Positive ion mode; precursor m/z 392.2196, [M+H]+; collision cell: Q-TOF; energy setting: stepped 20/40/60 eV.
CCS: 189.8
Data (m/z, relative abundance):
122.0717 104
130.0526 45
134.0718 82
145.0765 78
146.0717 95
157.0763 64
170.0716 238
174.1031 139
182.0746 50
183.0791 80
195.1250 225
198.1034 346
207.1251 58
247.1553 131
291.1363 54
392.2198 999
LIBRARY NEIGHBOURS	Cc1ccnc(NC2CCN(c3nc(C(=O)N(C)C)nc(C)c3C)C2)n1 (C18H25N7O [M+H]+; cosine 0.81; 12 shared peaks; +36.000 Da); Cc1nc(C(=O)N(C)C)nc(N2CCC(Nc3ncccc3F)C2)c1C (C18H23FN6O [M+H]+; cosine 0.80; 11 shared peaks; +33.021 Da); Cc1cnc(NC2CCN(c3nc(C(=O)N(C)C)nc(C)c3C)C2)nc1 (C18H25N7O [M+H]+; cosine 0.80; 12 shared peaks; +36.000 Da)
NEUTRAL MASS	391.2121
CANDIDATE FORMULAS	C19H34ClNO5 (-0.6 ppm), C21H25N7O (+0.7 ppm), C20H29F4NO2 (-2.9 ppm), C20H29N3O5 (+4.1 ppm), C13H32ClF2N7S (+6.8 ppm); 57 CHNOPSFCl formulas within 10 ppm
FORMULA	C21H25N7O
FRAGMENTS	247.1553 C13H19N4O+, 198.1034 C12H12N3+, 195.1250 C9H15N4O+, 174.1031 C10H12N3+, 170.0716 C10H8N3+
SMILES	Cc1nc(C(=O)N(C)C)nc(N2CCC(Nc3ccnc4cccnc34)C2)c1C
